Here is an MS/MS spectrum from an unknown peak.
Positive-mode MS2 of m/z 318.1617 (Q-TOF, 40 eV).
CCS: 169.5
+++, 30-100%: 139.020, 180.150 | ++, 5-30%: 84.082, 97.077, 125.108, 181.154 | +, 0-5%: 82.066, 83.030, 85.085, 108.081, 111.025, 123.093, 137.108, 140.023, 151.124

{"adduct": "[M+H]+", "fragments": "180.150 C10H18N3+; 139.020 C7H4FO2+; 84.082 C5H10N+", "formula": "C17H20FN3O2", "groups": "amide, phenol, benzene ring, piperidine, pyrazole, aryl fluoride", "smiles": "CCn1cc(C2CCN(C(=O)c3ccc(F)cc3O)CC2)cn1", "name": "2-[4-(1-ethyl-1H-pyrazol-4-yl)piperidine-1-carbonyl]-5-fluorophenol"}
